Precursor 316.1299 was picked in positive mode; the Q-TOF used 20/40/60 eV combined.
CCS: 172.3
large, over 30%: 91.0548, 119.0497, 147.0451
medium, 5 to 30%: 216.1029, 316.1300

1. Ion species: [M+H]+
2. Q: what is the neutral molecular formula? C16H17N3O4
3. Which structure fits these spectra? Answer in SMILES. C1OCc2cc(C(=O)NC3COCC3Oc3cn[nH]c3)ccc21
